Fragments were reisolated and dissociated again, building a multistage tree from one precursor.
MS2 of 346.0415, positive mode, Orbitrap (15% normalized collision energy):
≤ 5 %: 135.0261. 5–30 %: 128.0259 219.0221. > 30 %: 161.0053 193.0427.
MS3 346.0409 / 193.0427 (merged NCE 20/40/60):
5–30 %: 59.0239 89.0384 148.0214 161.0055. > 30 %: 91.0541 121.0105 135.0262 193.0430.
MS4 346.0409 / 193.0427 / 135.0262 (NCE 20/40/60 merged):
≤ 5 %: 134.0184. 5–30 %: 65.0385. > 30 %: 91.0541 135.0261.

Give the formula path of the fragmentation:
C16H13ClN3O2S+, minus C7H4ClNO gives C9H9N2OS+, minus CH2N2O gives C8H7S+
{"adduct": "[M+H]+", "formula": "C16H12ClN3O2S", "smiles": "O=C(NNC(=O)c1csc2ccccc12)Nc1cccc(Cl)c1"}
